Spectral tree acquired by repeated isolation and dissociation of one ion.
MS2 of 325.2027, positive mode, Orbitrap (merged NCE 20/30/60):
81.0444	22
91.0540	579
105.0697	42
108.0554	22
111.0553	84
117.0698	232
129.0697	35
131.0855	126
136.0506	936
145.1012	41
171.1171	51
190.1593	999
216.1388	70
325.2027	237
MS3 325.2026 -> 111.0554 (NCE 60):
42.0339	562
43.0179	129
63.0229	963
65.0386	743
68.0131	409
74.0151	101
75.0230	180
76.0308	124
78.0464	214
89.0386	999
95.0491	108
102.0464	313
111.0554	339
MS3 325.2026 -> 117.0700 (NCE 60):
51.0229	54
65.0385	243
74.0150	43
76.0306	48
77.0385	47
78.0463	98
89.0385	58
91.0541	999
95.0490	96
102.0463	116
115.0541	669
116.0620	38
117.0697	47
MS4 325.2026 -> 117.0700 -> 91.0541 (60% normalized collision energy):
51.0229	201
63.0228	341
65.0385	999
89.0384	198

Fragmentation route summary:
C19H25N4O+ -(C14H18N2)-> C5H7N2O+
C19H25N4O+ -(C10H16N4O)-> C9H9+ -(C2H2)-> C7H7+
1. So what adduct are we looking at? [M+H]+
2. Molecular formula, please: C19H24N4O
3. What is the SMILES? Cc1nnccc1NC(=O)N1CCC(CCc2ccccc2)CC1
